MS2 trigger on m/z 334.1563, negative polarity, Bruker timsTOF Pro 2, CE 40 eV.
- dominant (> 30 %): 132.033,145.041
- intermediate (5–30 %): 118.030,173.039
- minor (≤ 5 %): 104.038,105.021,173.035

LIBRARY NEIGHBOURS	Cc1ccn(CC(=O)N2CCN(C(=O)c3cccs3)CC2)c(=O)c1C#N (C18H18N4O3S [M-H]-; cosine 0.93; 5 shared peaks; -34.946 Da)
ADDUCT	[M-H]-
CANDIDATE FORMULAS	C11H23FN7O2P (+0.3 ppm), C20H21N3O2 (+0.6 ppm), C13H26FN5S2 (+6.6 ppm), C12H26ClN7S (-6.9 ppm); 37 CHNOPSFCl formulas within 10 ppm
FORMULA	C20H21N3O2
FRAGMENTS	145.041 C8H5N2O-; 132.033 C7H4N2O-; 118.030 C7H4NO-
SMILES	Cc1ccn(CC(=O)N(C)C2CCCc3ccccc32)c(=O)c1C#N
